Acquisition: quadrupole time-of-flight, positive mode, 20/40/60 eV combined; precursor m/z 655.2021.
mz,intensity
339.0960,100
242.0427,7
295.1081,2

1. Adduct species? [2M+Na]+
2. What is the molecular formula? C16H16N2O5
3. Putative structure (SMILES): O=C(O)C1CCCN1C(=O)c1ccc(Cn2ccccc2=O)o1
